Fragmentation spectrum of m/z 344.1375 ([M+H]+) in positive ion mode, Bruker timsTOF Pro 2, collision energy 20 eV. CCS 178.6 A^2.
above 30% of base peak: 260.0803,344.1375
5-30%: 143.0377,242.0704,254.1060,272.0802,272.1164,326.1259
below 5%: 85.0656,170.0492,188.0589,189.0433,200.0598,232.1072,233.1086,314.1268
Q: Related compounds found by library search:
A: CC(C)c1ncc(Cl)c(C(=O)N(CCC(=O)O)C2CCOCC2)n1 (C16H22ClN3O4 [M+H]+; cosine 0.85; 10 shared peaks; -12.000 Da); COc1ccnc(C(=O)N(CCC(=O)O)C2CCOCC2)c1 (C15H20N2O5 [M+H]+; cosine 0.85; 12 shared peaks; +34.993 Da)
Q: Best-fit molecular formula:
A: C15H22ClN3O4
Q: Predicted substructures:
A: carboxylic acid; amide; pyrazole; aryl chloride
Q: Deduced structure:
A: Cc1nn(CC(=O)N(CCC(=O)O)C2CCOCC2)c(C)c1Cl
Q: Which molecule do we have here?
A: 3-[2-(4-chloro-3,5-dimethyl-1H-pyrazol-1-yl)-N-(oxan-4-yl)acetamido]propanoic acid
